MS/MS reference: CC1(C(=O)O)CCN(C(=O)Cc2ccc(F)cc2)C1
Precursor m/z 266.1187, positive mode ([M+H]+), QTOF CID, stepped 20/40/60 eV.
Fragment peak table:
m/z|intensité
82.066|21
83.030|119
84.081|398
109.046|999
112.077|167
130.087|440
220.114|102
266.119|698
